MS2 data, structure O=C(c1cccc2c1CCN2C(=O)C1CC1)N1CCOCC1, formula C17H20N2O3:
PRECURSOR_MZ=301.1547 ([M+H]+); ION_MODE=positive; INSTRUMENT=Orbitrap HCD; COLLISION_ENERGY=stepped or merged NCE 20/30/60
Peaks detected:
214.0863(100) C13H12NO2+|301.1545(66) C17H21N2O3+|118.0648(52) C8H8N+|69.0332(25) C4H5O+|70.0284(13) C3H4NO+|114.0548(12) C5H8NO2+|146.0598(11) C9H8NO+|144.0806(6) C10H10N+|233.1283(3) C13H17N2O2+|186.0914(2) C12H12NO+
